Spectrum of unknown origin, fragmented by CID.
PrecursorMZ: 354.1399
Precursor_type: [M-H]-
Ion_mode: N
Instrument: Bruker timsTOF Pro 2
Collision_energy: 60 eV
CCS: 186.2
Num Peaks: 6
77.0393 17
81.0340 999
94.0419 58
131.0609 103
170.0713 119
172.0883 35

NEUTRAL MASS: 355.1467
PRECURSOR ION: C18H20N5OS-
FRAGMENTS: 172.0883 C10H10N3-, 170.0713 C10H8N3-, 94.0419 C4H4N3-, 81.0340 C5H5O-
FORMULA: C18H21N5OS
GROUPS: urea; benzene ring; pyrazole; thiazole
SMILES: CCC(C)(NC(=O)Nc1ccnn1Cc1ccccc1)c1nccs1
